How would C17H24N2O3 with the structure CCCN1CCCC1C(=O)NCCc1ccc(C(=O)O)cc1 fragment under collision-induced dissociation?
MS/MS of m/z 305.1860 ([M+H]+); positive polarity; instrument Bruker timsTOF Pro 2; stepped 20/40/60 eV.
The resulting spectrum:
mz: 70.065, int: 15 / mz: 112.113, int: 100 / mz: 305.187, int: 39
